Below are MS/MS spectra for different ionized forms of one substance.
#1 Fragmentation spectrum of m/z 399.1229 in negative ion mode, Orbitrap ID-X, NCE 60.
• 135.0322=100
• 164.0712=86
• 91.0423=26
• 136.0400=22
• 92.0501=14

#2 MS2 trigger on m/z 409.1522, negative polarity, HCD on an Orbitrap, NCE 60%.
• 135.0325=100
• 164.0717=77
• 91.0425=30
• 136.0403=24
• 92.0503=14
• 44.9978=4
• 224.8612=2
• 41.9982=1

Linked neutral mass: 364.1535 from 399.1229 as [M+Cl]-, 364.1540 from 409.1522 as [M+HCOO]-
FORMULA: C20H20N4O3
FRAGMENTS: from the [M+Cl]- precursor, 164.0712 C9H10NO2-; 136.0400 C7H6NO2-; 92.0501 C6H6N-; 91.0423 C6H5N-
SMILES: CCOC(=O)c1ccc(NC(=O)NCc2ccc(-n3cccn3)cc2)cc1
